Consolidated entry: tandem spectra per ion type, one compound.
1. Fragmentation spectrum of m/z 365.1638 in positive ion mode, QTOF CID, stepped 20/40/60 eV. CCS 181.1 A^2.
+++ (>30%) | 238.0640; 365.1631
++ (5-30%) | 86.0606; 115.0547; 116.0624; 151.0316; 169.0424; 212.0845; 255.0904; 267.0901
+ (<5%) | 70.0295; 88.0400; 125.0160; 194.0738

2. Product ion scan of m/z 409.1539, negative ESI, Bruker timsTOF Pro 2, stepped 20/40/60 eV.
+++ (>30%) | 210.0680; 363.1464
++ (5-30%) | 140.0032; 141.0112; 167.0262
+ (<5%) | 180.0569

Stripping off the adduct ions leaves 364.1565 from 365.1638 as [M+H]+; 364.1557 from 409.1539 as [M+HCOO]-.
Anyone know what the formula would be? C19H25ClN2O3
What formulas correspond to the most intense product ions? from the [M+HCOO]- precursor, 363.1464 C19H24ClN2O3-; 210.0680 C11H13ClNO-; 167.0262 C9H8ClO-; 141.0112 C7H6ClO-; 140.0032 C7H5ClO-
Give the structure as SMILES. C=CC1OCCC1CNC(=O)N1CCOC(c2cccc(Cl)c2)C1C
